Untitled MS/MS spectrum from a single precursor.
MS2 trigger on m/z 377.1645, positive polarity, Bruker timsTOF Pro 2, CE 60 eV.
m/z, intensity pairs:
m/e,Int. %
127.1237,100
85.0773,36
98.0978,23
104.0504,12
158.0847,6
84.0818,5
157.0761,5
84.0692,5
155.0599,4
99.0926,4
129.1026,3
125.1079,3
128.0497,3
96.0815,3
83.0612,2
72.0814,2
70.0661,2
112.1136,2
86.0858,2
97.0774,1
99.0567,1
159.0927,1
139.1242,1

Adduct [M+H]+ -> M = 377.1645 - 1.0073 = 376.1572 Da
10 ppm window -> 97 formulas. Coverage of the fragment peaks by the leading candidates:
C18H24N4O3S +0.8 ppm, 100%
C26H20N2O -0.9 ppm, 100%
C19H17FN8 +3.2 ppm, 100%
Fragment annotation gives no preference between C18H24N4O3S and C26H20N2O; C18H24N4O3S is the formula (+0.8 ppm, RDBE 9).
Assigned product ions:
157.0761 C10H9N2+, loss of C8H16N2O3S
129.1026 C6H13N2O+, loss of C12H12N2O2S
127.1237 C7H15N2+, loss of C11H10N2O3S
125.1079 C7H13N2+, loss of C11H12N2O3S
99.0926 C5H11N2+, loss of C13H14N2O3S
98.0978 C6H12N+, loss of C12H13N3O3S
85.0773 C4H9N2+, loss of C14H16N2O3S
84.0818 C5H10N+, loss of C13H15N3O3S
84.0692 C4H8N2+, loss of C14H17N2O3S
The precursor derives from 2-{4-[(2-phenylpyrimidin-5-yl)sulfonyl]piperazin-1-yl}butan-1-ol (C18H24N4O3S), SMILES CCC(CO)N1CCN(S(=O)(=O)c2cnc(-c3ccccc3)nc2)CC1.
